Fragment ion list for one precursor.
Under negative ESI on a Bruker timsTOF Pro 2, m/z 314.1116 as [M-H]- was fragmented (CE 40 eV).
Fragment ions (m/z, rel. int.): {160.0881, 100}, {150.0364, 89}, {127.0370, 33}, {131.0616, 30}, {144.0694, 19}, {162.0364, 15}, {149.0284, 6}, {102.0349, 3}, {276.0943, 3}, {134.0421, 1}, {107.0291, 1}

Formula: C17H15F2N3O
Rdbe: 11
Groups: amide; benzene ring; imidazole; aryl fluoride
Smiles: Cc1ccc2[nH]c(CNC(=O)Cc3c(F)cccc3F)nc2c1
Name: 2-(2,6-difluorophenyl)-N-[(5-methyl-1H-1,3-benzodiazol-2-yl)methyl]acetamide
